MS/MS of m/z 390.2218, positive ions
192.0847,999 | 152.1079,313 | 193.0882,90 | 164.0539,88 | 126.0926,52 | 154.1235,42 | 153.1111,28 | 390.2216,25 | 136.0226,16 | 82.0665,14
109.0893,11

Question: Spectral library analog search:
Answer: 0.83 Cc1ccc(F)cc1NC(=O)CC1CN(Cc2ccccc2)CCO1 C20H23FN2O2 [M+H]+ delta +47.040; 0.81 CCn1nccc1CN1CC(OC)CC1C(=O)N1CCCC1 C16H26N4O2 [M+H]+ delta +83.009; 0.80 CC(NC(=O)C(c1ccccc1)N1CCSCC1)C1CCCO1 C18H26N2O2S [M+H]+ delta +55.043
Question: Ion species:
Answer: [M+H]+
Question: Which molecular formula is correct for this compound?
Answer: C21H31N3O2S
Question: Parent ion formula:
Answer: C21H32N3O2S+
Question: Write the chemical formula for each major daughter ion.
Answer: 192.0847 C11H14NS+; 164.0539 C9H10NS+; 152.1079 C9H14NO+
Question: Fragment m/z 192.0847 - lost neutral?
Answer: C10H18N2O2
Question: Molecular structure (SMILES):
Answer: O=C(NC1CCN(C2CCOC2)CC1)C(c1ccccc1)N1CCSCC1
Question: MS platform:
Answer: Bruker timsTOF Pro 2
Question: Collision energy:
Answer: 40 eV
Question: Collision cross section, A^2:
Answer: 196.8
